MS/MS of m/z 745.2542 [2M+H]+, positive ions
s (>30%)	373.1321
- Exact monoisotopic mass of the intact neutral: 372.1241
- Give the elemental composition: C20H21ClN2O3
- Instrument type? Bruker timsTOF Pro 2
- Collision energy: 20 eV
- CCS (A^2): 279.8
